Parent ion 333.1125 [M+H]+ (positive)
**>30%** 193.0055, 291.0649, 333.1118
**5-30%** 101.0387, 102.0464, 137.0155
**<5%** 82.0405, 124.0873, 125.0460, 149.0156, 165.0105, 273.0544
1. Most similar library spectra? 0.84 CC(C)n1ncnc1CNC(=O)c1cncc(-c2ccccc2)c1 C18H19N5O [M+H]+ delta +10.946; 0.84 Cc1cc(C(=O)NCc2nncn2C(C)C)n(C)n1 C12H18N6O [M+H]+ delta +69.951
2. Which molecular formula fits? C16H17ClN4O2
3. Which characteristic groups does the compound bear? amide, benzene ring, furan, aryl chloride
4. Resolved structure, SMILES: c12cc(Cl)ccc1oc(C(=O)NCc1nncn1C(C)C)c2C
5. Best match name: 5-chloro-3-methyl-N-{[4-(propan-2-yl)-4H-1,2,4-triazol-3-yl]methyl}-1-benzofuran-2-carboxamide
6. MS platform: Bruker timsTOF Pro 2
7. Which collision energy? stepped 20/40/60 eV
